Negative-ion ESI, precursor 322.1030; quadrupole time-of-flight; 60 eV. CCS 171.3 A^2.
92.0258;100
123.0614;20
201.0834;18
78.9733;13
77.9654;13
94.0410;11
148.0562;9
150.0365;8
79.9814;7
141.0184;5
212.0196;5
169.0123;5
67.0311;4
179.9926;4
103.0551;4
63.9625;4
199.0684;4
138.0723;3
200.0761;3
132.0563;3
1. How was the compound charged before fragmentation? [M-H]-
2. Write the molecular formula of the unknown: C15H18FN3O2S
3. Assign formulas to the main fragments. 123.0614 C8H8F-, 94.0410 C4H4N3-, 92.0258 C4H2N3-, 78.9733 HNO2S-, 77.9654 NO2S-
4. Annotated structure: S(=O)(=O)(NC1CC(C)n2ccnc21)c1c(C)cc(F)cc1C
